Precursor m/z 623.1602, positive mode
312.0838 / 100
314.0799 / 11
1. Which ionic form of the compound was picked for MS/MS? [2M+H]+
2. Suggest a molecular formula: C13H17N3O2S2
3. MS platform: Bruker timsTOF Pro 2
4. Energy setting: 40 eV
5. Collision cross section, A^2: 239.8
